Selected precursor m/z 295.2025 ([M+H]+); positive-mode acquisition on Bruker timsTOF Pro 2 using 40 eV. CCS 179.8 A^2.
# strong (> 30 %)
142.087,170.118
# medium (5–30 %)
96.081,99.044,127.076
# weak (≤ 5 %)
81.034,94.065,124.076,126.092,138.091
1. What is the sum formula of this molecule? C16H26N2O3
2. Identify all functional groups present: ester; tertiary amine; piperidine
3. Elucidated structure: CCOC(=O)C1CCN(Cc2ncc(C(C)(C)C)o2)CC1
